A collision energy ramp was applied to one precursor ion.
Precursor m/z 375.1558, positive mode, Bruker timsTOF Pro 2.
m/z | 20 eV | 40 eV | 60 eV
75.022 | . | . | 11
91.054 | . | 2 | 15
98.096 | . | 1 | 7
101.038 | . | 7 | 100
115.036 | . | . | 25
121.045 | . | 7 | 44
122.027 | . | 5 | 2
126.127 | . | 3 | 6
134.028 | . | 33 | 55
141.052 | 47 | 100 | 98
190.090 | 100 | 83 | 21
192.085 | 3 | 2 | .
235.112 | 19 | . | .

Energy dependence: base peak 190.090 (C8H16NO2S+) at low CE -> 101.038 (C8H5+) at high CE.
1. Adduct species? [M+H]+
2. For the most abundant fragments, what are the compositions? 190.090 C8H16NO2S+; 141.052 C8H7F2+; 134.028 C4H8NO2S+; 121.045 C8H6F+; 115.036 C6H5F2+; 101.038 C8H5+; 91.054 C7H7+; 75.022 C6H3+
3. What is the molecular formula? C17H24F2N2O3S
4. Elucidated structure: CCCCC(C(=O)NC(C)c1ccc(F)c(F)c1)N1CCCS1(=O)=O
5. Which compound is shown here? N-[1-(3,4-difluorophenyl)ethyl]-2-(1,1-dioxo-1lambda6,2-thiazolidin-2-yl)hexanamide
